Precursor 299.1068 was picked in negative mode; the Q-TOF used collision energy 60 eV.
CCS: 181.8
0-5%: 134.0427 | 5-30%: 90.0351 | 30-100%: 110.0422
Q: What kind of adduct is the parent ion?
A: [M-H]-
Q: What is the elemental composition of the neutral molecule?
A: C14H13FN6O
Q: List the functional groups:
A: amide, benzene ring, pyrazole, aryl fluoride
Q: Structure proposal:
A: Fc1cccc(-n2nc(C(=O)NCc3nnc[nH]3)cc2C)c1
